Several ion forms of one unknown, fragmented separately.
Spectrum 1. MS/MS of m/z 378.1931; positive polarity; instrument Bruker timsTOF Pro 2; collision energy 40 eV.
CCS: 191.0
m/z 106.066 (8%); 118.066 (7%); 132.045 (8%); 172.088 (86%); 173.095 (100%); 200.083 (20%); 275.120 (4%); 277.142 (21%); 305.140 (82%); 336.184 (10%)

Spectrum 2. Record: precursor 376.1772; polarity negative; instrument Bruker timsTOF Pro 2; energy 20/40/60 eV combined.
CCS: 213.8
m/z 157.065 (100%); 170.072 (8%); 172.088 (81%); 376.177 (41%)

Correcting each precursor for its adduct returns 377.1858 from 378.1931 as [M+H]+; 377.1845 from 376.1772 as [M-H]-.
1. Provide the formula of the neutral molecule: C21H23N5O2
2. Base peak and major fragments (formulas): from the [M+H]+ precursor, 336.184 C19H22N5O+; 305.140 C18H17N4O+; 277.142 C17H17N4+; 200.083 C11H10N3O+; 172.088 C10H10N3+
3. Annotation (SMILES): CC(=O)N(C)Cc1cccc(NC(=O)Cc2nnc(-c3ccccc3)n2C)c1
